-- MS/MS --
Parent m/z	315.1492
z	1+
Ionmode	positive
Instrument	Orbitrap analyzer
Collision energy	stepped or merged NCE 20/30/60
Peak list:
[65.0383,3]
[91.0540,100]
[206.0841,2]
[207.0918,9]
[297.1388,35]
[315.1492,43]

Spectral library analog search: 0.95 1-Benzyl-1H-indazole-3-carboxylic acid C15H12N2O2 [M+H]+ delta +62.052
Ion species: [M+H]+
Anyone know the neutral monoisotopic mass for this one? 314.1419
Candidate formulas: C21H18N2O (0.0 ppm), C13H20ClFN6 (-0.9 ppm), C14H28Cl2O3 (+1.2 ppm), C14H15FN8 (+4.9 ppm); 21 CHNOPSFCl formulas within 5 ppm
Q: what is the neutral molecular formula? C21H18N2O
Compute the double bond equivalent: 14
Contained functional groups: alcohol, benzene ring, imidazole
Structural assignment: OC(c1ccccc1)c1nc2ccccc2n1Cc1ccccc1
